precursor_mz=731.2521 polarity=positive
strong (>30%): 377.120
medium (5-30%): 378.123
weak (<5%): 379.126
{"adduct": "[2M+Na]+", "formula": "C16H17F3N4O2", "precursor_ion": "C32H34F6N8NaO4+", "instrument": "Bruker timsTOF Pro 2", "collision_energy": "20 eV", "ccs": "248.7"}
